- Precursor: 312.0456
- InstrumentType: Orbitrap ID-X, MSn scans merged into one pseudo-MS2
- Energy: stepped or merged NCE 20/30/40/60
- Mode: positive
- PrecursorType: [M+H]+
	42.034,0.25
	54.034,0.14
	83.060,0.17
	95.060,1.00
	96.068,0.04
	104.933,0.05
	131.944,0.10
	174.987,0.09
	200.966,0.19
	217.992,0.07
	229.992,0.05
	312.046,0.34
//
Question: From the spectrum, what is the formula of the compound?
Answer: C11H14BrN5O
Question: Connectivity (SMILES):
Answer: Brc1c(C)nn(C)c1C(=O)NCc1cnn(C)c1
